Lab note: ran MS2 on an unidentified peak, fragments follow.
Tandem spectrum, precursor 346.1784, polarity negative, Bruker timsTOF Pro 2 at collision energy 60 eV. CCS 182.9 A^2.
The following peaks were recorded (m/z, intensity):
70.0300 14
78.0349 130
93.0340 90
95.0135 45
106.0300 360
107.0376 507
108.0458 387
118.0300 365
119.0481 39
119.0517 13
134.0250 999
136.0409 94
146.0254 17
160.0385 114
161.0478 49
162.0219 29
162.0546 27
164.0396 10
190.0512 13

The [M-H]- assignment implies a neutral mass of 346.1784 + 1.0073 = 347.1857 Da.
Searched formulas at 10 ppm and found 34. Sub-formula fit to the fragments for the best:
C18H25N3O4 +3.4 ppm, 92%
C13H23F2N7O2 -7.1 ppm, 92%
C11H22FN9O3 +7.8 ppm, 92%
Tied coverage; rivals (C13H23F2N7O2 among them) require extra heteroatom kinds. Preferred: C18H25N3O4, +3.4 ppm, RDBE 8.
Fragment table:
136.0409 C7H6NO2-, loss of C11H18N2O2
134.0250 C7H4NO2-, loss of C11H20N2O2
118.0300 C7H4NO-, loss of C11H20N2O3
108.0458 C6H6NO-, loss of C12H18N2O3
107.0376 C6H5NO-, loss of C12H19N2O3
106.0300 C6H4NO-, loss of C12H20N2O3
78.0349 C5H4N-, loss of C13H20N2O4
Matched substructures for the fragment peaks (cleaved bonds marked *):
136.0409 *Nc1ccc2c(c1)OCO2
134.0250 *Nc1ccc2c(c1)OCO2
The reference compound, c12cc(NC(=O)C(C)N3CCCCCNC(=O)CC3)ccc1OCO2, has the formula C18H25N3O4.
